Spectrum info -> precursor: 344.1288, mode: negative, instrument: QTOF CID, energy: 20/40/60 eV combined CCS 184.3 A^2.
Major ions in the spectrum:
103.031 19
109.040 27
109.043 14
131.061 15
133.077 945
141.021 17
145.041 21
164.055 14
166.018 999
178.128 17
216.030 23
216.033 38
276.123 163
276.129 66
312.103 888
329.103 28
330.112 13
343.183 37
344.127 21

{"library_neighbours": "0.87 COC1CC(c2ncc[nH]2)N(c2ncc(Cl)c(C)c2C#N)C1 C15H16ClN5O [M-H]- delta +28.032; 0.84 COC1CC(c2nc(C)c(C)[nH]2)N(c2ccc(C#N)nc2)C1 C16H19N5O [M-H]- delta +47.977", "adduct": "[M-H]-", "candidate_formulas": "C13H29FNO2PS2 (-0.2 ppm), C17H20ClN5O (+1.3 ppm), C11H24FN3O6S (-2.6 ppm), C15H24FN3OS2 (+4.6 ppm); 65 CHNOPSFCl formulas within 10 ppm", "formula": "C17H20ClN5O", "fragments": "312.103 C16H15ClN5-, 166.018 C7H5ClN3-, 133.077 C8H9N2-", "rdbe": "10", "smiles": "[nH]1c(C2CC(OC)CN2c2ncc(Cl)c(C)c2C#N)nc(C)c1C"}
